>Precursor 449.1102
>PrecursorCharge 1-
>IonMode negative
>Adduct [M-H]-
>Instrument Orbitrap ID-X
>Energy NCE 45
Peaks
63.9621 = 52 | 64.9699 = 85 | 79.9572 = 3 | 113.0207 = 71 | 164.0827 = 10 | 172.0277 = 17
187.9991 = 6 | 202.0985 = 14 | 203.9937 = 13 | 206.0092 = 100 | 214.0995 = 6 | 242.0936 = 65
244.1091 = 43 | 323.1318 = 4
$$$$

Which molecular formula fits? C20H20F2N4O4S
Which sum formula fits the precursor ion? C20H19F2N4O4S-
Main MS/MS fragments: 244.1091 C13H14N3O2-, 242.0936 C13H12N3O2-, 206.0092 C7H6F2NO2S-, 202.0985 C11H12N3O-, 172.0277 C9H4N2O2-, 113.0207 C6H3F2-, 64.9699 HO2S-, 63.9621 O2S-
How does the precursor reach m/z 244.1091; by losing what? C7H5F2NO2S
Structure, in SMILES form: Cc1oc(-c2[nH]ncc2C(=O)N2CCCC2)cc1S(=O)(=O)NCc1cc(F)ccc1F
Title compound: N-[(2,5-DIFLUOROPHENYL)METHYL]-2-METHYL-5-[4-(PYRROLIDINE-1-CARBONYL)-1H-PYRAZOL-5-YL]FURAN-3-SULFONAMIDE
